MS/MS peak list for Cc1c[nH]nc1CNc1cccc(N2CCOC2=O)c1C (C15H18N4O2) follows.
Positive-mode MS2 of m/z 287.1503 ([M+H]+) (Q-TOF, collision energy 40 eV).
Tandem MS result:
m/z;rel_int %
68.0499;2
95.0610;100
106.0656;4
107.0734;8
146.0845;10
149.1079;5
193.0976;13
